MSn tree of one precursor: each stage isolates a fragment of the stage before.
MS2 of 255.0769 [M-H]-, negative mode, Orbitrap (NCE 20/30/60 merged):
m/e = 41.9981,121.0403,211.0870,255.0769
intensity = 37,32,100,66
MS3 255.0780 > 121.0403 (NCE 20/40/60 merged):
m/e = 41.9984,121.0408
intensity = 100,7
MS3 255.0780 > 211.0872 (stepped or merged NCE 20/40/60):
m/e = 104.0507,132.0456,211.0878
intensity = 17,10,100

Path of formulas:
C14H11N2O3- -(C8H6O2)-> C6H5N2O-
C14H11N2O3- -(CO2)-> C13H11N2O-
So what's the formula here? C14H12N2O3. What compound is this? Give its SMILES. O=C(O)c1cccc(CNC(=O)c2ccccn2)c1.
